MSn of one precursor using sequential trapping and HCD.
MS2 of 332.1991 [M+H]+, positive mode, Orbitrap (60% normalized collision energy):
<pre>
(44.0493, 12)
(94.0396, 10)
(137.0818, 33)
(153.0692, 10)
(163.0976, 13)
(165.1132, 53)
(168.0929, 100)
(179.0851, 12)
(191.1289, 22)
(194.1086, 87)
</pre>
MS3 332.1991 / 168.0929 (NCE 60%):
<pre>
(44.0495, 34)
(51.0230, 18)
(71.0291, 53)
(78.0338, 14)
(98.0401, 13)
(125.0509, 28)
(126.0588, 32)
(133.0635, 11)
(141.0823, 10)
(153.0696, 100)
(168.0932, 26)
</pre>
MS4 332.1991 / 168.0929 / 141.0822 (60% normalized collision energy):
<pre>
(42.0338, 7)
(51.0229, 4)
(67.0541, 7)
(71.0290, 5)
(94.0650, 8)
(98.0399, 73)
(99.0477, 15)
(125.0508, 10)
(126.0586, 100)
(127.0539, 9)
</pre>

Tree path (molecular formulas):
C16H23FN7+, minus C8H12N4 gives C8H11FN3+, minus CHN gives C7H10FN2+
Deduce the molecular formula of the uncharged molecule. C16H22FN7. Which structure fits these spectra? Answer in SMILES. N1(c2ccnc(NCC)n2)CCN(c2ncnc(CC)c2F)CC1.
